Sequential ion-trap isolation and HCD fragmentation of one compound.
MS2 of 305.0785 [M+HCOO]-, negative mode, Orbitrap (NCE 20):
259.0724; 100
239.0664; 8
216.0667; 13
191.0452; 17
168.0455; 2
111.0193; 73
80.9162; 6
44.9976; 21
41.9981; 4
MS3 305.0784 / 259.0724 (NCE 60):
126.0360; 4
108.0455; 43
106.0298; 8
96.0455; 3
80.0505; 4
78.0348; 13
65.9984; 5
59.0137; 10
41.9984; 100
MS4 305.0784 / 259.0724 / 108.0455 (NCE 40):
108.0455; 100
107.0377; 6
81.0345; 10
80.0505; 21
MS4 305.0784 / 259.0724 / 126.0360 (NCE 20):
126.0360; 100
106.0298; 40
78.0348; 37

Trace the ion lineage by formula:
C11H14FN2O7-, minus CH2O2 gives C10H12FN2O5-
Formula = C10H13FN2O5
Smiles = CC1(F)C(O)C(CO)OC1n1ccc(=O)[nH]c1=O
